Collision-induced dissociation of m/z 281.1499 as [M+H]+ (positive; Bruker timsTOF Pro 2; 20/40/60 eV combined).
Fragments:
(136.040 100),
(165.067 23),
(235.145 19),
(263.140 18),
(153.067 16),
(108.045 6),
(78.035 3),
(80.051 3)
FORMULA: C14H20N2O4
SMILES: CCC(CC)(CNC(=O)c1cccn(C)c1=O)C(=O)O
